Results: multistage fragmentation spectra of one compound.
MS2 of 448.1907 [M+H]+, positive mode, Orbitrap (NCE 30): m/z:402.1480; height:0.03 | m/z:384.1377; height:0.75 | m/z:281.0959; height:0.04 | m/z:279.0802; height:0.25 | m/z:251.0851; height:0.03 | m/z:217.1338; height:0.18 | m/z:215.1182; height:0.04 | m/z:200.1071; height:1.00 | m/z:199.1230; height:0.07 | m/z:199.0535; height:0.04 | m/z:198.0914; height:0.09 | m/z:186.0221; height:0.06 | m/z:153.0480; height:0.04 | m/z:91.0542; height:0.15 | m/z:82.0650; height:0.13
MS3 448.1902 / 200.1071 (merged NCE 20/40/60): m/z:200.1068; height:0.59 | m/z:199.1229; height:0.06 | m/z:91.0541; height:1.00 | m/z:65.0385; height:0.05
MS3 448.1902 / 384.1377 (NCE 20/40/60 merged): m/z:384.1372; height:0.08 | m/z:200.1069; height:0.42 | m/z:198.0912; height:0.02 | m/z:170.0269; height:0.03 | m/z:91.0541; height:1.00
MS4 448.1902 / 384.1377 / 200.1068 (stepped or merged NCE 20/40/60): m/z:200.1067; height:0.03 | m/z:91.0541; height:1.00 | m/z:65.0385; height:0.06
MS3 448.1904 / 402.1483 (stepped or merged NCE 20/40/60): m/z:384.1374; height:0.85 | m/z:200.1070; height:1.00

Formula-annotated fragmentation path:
C22H30N3O5S+, minus C9H16N2O4S gives C13H14NO+
C22H30N3O5S+, minus C2H8O2 gives C20H22N3O3S+, minus C7H8N2O2S gives C13H14NO+
C22H30N3O5S+, minus C2H6O gives C20H24N3O4S+
formula: C22H29N3O5S
name: ETHYL 4-{[4-(BENZYLCARBAMOYL)PIPERIDIN-1-YL]SULFONYL}-2,5-DIMETHYL-1H-PYRROLE-3-CARBOXYLATE
smiles: CCOC(=O)c1c(C)[nH]c(C)c1S(=O)(=O)N1CCC(C(=O)NCc2ccccc2)CC1
